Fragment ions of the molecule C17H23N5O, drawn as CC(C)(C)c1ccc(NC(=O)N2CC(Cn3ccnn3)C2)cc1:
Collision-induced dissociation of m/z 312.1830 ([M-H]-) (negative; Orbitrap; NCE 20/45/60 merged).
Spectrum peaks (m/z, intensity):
big peaks (> 30 %): m/z 312.183
mid-size peaks (5–30 %): m/z 41.998 68.025 81.045 109.076 148.112 203.118 243.149
small peaks (≤ 5 %): m/z 107.061 111.056 174.092 284.177
